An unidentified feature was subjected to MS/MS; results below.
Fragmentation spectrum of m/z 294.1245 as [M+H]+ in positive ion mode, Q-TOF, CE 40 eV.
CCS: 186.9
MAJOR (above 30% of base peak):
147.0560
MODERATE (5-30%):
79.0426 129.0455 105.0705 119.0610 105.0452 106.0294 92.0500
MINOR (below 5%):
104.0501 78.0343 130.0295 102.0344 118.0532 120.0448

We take [M+H]+, so the intact neutral weighs 294.1245 - 1.0073 = 293.1172 Da.
Tolerance 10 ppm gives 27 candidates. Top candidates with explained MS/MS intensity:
C14H16FN3O3 -1.2 ppm, 90%
C8H17FN7O2P +2.3 ppm, 34%
C17H15N3O2 +2.7 ppm, 90%
C10H12FN9O +8.0 ppm, 90%
C14H19N3O2S -8.8 ppm, 90%
Rather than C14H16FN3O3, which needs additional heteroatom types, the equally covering C17H15N3O2 is selected (+2.7 ppm, RDBE 12).
Peak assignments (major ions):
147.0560 C8H7N2O+, loss of C9H9NO
129.0455 C8H5N2+, loss of C9H11NO2
119.0610 C7H7N2+, loss of C10H9NO2
105.0705 C8H9+, loss of C9H7N3O2
79.0426 C5H5N+, loss of C12H11N2O2
Everything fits N-[(4-methylphenyl)methyl]-5-(pyridin-3-yl)-1,2-oxazole-3-carboxamide, C17H15N3O2, SMILES Cc1ccc(CNC(=O)c2cc(-c3cccnc3)on2)cc1.
